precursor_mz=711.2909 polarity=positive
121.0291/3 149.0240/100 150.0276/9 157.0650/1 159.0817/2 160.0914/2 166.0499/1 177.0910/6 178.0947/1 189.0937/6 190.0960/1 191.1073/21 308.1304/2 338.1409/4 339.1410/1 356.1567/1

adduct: [2M+H]+
neutral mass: 355.1420
formula: C20H21NO5
fragments: 191.1073 C12H15O2+, 177.0910 C11H13O2+, 149.0240 C8H5O3+
smiles: COc1cc(CC2CN(C(=O)c3cccc(C(=O)O)c3)C2)cc(OC)c1
instrument: Bruker timsTOF Pro 2
collision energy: 60 eV
ccs: 254.5
